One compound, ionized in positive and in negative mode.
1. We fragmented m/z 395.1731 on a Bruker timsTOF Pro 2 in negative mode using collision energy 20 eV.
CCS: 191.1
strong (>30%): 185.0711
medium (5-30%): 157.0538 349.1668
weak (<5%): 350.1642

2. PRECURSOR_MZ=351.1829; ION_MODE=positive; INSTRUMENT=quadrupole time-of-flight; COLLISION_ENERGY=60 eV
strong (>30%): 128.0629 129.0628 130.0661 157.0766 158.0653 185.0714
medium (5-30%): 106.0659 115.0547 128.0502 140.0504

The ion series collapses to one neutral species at 350.1749 from 395.1731 as [M+HCOO]-; 350.1756 from 351.1829 as [M+H]+.
Formula: C20H22N4O2
Fragments: from the [M+HCOO]- precursor, 349.1668 C20H21N4O2-; 185.0711 C11H9N2O-
Smiles: N#CC1CCC(CNC(=O)Cn2nc(-c3ccccc3)ccc2=O)CC1
